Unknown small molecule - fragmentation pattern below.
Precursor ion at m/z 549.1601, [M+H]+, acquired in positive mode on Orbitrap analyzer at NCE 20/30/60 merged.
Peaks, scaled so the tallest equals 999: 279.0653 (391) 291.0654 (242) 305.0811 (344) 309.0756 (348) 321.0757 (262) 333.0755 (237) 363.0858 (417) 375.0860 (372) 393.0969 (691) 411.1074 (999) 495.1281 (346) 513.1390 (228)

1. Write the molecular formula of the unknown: C26H28O13
2. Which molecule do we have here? Chrysin 6-C-arabinoside 8-C-glucoside
3. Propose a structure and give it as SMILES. O=c1cc(-c2ccccc2)oc2c(C3OC(CO)C(O)C(O)C3O)c(O)c(C3OCC(O)C(O)C3O)c(O)c12
